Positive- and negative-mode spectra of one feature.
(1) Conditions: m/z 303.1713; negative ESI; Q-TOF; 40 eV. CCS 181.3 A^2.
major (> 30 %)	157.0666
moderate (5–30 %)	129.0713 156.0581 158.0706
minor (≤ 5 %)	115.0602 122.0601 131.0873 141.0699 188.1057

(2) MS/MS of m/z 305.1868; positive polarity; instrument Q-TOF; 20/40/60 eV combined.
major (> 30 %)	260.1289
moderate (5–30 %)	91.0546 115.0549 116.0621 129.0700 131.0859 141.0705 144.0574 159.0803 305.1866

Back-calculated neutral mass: 304.1786 from 303.1713 as [M-H]-; 304.1795 from 305.1868 as [M+H]+.
Q: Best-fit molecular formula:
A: C17H24N2O3
Q: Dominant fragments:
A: from the [M-H]- precursor, 157.0666 C11H9O-; 156.0581 C11H8O-; 131.0873 C10H11-; 129.0713 C10H9-
Q: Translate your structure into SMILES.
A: C1(C(=O)N(CCN(C)C)CC(=O)O)CC1c1ccccc1C
